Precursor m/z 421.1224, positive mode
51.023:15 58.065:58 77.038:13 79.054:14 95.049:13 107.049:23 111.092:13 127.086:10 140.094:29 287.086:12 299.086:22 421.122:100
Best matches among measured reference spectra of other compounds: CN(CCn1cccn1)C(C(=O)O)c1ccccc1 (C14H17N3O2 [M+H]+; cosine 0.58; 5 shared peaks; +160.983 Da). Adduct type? [M+H]+. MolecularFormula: C20H21FN2O5S. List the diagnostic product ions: 77.038 = phenyl. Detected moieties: amide, sulfonamide, benzene ring, morpholine, aryl fluoride. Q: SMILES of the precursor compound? O=C(COc1ccccc1)N1CC2CN(S(=O)(=O)c3ccc(F)cc3)CC(C1)O2. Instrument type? Orbitrap ID-X, MSn scans merged into one pseudo-MS2. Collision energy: NCE 20/40/45/60 merged.
